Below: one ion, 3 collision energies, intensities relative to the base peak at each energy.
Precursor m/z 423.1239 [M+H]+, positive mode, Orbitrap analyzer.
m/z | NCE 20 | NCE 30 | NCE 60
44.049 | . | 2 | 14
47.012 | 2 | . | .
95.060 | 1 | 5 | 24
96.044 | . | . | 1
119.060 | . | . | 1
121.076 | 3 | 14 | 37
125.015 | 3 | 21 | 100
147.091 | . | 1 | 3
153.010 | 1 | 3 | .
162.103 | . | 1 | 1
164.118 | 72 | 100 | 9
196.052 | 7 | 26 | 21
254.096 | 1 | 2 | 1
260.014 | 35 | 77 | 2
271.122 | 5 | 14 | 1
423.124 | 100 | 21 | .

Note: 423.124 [C19H24ClN4O3S+] is the top peak at low CE, replaced by 125.015 [C7H6Cl+] once the energy is high.
FRAGMENTS: 271.122 C11H19N4O2S+; 260.014 C10H11ClNO3S+; 196.052 C10H11ClNO+; 164.118 C9H14N3+; 125.015 C7H6Cl+; 121.076 C7H9N2+; 95.060 C5H7N2+; 44.049 C2H6N+
FORMULA: C19H23ClN4O3S
SMILES: N1(c2ccccn2)CCN(S(=O)(=O)CCNC(=O)Cc2ccccc2Cl)CC1
